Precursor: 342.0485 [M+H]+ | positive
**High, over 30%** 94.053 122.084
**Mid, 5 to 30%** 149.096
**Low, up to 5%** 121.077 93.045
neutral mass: 341.0401
formula: C14H13ClFN3O2S
fragments: 94.053 C5H6N2+
smiles: O=S(=O)(Nc1cnc2c(n1)CCCC2)c1cc(F)ccc1Cl
name: 2-chloro-5-fluoro-N-(5,6,7,8-tetrahydroquinoxalin-2-yl)benzene-1-sulfonamide
instrument: Bruker timsTOF Pro 2
collision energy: 60 eV
ccs: 175.1
